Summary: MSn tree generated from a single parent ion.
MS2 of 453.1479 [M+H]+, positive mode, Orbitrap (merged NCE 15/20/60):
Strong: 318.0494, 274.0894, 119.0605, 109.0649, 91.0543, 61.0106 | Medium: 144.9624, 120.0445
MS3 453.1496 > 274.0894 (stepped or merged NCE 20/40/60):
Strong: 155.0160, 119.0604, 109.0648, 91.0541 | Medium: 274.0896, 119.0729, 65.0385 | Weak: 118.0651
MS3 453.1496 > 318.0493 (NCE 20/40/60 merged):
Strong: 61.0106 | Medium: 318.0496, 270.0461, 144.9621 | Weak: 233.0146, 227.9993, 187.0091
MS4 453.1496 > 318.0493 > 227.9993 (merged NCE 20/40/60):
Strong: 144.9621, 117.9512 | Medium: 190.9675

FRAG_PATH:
C24H25N2O5S+ -(C9H9NO3)-> C15H16NO2S+
{"formula": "C24H24N2O5S", "smiles": "COC(=O)c1ccccc1NC(=O)C(Cc1ccccc1)NS(=O)(=O)c1ccc(C)cc1"}
